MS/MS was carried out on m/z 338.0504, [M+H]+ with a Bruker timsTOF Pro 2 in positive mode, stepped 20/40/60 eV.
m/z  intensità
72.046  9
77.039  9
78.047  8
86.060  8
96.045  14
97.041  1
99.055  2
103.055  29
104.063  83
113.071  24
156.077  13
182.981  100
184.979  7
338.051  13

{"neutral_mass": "337.0426", "precursor_ion": "C14H17BrN3O2+", "fragments": "182.981 C8H8Br+, 113.071 C5H9N2O+, 104.063 C8H8+, 103.055 C8H7+, 96.045 C5H6NO+", "diagnostic_ions": "77.039 = phenyl", "formula": "C14H16BrN3O2", "rdbe": "8", "groups": "urea, benzene ring, aryl bromide", "smiles": "Cc1noc(C)c1NC(=O)NC(C)c1ccccc1Br"}
